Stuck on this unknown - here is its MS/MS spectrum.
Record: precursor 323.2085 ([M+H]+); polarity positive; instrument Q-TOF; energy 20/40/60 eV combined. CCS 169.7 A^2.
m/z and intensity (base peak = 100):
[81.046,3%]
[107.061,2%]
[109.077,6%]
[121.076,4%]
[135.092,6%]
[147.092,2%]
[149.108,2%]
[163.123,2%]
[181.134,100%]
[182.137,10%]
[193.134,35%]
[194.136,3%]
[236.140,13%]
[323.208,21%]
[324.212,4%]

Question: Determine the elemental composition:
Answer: C16H26N4O3
Question: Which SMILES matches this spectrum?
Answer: CCn1nccc1C1OCCCC1CNC(=O)NC1CCOC1
Question: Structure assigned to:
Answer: 1-{[(2RS,3SR)-2-(1-ethyl-1H-pyrazol-5-yl)oxan-3-yl]methyl}-3-[(3R)-oxolan-3-yl]urea
